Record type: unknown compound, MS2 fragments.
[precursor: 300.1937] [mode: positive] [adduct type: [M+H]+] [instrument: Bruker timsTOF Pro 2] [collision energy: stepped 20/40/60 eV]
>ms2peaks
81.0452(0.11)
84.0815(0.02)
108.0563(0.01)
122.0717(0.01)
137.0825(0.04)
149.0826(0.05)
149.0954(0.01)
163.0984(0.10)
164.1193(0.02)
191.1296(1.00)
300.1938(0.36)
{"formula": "C15H21N7", "smiles": "CNc1cc(N2CCCC2CNc2ccnc(C)n2)ncn1"}
